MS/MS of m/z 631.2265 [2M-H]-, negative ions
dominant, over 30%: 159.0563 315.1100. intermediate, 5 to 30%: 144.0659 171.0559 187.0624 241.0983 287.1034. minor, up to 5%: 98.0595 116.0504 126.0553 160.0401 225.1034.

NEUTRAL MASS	316.1172
FORMULA	C15H16N4O4
NAME	4-hydroxy-1-[4-(1H-1,2,3-triazol-1-yl)benzoyl]piperidine-4-carboxylic acid
SMILES	O=C(c1ccc(-n2ccnn2)cc1)N1CCC(O)(C(=O)O)CC1
INSTRUMENT	Bruker timsTOF Pro 2
COLLISION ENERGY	60 eV
CCS	242.1
